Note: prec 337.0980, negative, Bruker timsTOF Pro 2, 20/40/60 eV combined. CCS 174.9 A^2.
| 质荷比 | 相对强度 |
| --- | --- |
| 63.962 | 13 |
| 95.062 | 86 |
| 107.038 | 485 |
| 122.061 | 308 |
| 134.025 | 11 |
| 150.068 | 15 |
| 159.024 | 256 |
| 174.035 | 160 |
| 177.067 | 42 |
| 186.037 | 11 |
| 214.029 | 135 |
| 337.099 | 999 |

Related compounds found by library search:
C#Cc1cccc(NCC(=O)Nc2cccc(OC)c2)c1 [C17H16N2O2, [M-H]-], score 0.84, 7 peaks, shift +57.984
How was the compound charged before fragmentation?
[M-H]-
So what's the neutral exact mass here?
338.1049
Possible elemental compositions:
C19H18ClF3 (+1.1 ppm), C14H18N4O4S (+1.2 ppm), C16H19ClF4O (-2.3 ppm), C13H21Cl2FN4O (-7.0 ppm), C10H20F2O10 (+8.3 ppm); 81 CHNOPSFCl formulas within 10 ppm
State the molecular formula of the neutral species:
C14H18N4O4S
Fragmentation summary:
214.029 C7H8N3O3S-, 159.024 C5H7N2O2S-, 122.061 C7H8NO-
Tentative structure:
N(CC(=O)Nc1cccc(OC)c1)S(=O)(=O)c1cn(C)c(C)n1
